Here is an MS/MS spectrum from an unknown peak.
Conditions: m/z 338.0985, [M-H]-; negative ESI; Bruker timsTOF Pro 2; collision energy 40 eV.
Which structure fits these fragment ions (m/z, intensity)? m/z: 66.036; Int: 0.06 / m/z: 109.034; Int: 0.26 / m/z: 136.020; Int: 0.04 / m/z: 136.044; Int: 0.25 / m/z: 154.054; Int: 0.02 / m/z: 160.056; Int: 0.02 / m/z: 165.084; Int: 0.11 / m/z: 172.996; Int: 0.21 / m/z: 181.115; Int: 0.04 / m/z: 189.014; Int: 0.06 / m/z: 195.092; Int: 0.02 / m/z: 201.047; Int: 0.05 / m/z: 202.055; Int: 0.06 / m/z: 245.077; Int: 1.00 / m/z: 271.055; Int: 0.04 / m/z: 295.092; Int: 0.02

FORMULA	C15H18FN3O3S
SMILES	CC(C)(C)NS(=O)(=O)c1cc(NC(=O)c2ccc[nH]2)ccc1F
